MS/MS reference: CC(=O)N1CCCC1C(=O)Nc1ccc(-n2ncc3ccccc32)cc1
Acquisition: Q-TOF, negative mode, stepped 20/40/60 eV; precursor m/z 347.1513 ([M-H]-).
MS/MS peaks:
102.0353 | 15 "C7H4N-";
105.0455 | 3;
208.0882 | 52 "C13H10N3-";
305.1409 | 100 "C18H17N4O-";
347.1514 | 29 "C20H19N4O2-"
Ion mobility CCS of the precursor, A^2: 194.0
